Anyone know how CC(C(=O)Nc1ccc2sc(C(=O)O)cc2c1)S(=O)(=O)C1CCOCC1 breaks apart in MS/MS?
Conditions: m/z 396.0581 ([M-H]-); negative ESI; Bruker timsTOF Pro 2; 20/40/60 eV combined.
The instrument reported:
63.9631 2 O2S-
93.0019 26 C2H5O2S-
149.0275 3 C5H9O3S-
174.0018 100 C9H4NOS-
177.0588 9 C7H13O3S-
192.0118 4 C9H6NO2S-
217.9917 17 C10H4NO3S-
352.0689 6 C16H18NO4S2-
396.0587 57 C17H18NO6S2-
